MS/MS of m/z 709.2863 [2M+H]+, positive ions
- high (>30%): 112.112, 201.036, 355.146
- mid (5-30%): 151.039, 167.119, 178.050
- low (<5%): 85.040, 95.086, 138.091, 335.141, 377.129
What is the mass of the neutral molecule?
354.1391
What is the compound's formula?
C17H20F2N2O4
Which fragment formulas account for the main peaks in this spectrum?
355.146 C17H21F2N2O4+; 201.036 C9H7F2O3+; 112.112 C7H14N+
Functional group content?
urea; benzene ring
SMILES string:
O=C(NCc1cc2c(cc1OC(F)F)OCO2)NCC1(C2CC2)CC1
Instrument:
Bruker timsTOF Pro 2
Which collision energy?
40 eV
CCS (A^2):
257.3
